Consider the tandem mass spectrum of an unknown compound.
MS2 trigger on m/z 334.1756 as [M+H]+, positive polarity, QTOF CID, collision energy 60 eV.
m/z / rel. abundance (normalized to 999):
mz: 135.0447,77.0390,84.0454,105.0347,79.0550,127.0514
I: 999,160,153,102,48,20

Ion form [M+H]+; neutral M computed as 334.1756 - 1.0073 = 333.1683.
Candidate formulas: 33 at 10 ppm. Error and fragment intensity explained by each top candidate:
C11H24N7O3P +1.5 ppm, 100%
C17H23N3O4 -1.6 ppm, 100%
C13H19N9O2 +6.5 ppm, 100%
Fragment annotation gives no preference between C17H23N3O4 and C13H19N9O2; C17H23N3O4 is the formula (-1.6 ppm, RDBE 8).
Peak-by-peak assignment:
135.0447 C8H7O2+, loss of C9H17N3O2; methylenedioxybenzyl or methoxybenzoyl
105.0347 C7H5O+, loss of C10H19N3O3
84.0454 C4H6NO+, loss of C13H18N2O3
79.0550 C6H7+, loss of C11H17N3O4
77.0390 C6H5+, loss of C11H19N3O4; phenyl
Bond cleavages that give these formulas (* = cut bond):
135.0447 *Cc1ccc2c(c1)OCO2
84.0454 *C1CC(=O)N(*)C1
So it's CC(C)(C)N1CC(NC(=O)NCc2ccc3c(c2)OCO3)CC1=O, which fits C17H23N3O4.
